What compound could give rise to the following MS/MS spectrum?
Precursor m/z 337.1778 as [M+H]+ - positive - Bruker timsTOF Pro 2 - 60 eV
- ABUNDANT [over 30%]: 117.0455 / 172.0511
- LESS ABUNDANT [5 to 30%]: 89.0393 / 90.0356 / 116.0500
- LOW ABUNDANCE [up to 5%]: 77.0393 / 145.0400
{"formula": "C18H20N6O", "groups": "amide, benzene ring, piperidine, pyrazole", "smiles": "Cc1cnn(C2CCCN(C(=O)c3cnn(-c4ccccc4)n3)C2)c1"}
